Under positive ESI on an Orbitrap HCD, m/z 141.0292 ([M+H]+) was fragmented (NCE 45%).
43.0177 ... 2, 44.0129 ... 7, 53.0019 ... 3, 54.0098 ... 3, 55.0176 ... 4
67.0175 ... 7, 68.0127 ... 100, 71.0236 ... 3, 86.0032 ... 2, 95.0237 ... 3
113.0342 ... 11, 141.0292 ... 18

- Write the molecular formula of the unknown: C5H4N2O3
- What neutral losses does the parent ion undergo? CO (carbon monoxide) to 113.0342; CH2O2 (formic acid (or H2O + CO)) to 95.0237
- Structure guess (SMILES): O=C(O)c1n[nH]ccc1=O
